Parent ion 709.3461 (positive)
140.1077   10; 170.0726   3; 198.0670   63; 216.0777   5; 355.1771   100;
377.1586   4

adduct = [2M+H]+
formula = C19H22N4O3
smiles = O=C(O)CCC1CCCCN1C(=O)c1cccc(Nc2cnccn2)c1
instrument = Bruker timsTOF Pro 2
collision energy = 20/40/60 eV combined
ccs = 254.1
